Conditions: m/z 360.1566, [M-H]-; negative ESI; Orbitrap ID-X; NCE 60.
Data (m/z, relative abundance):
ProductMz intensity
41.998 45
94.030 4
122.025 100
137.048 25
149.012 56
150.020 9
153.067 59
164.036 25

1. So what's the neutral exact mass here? 361.1638
2. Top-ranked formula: C18H23N3O5
3. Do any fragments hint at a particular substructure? 41.998 = cyanate
4. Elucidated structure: COc1ccc(NC(=O)C(C)N2C(=O)NC3(CCCC3)C2=O)cc1OC
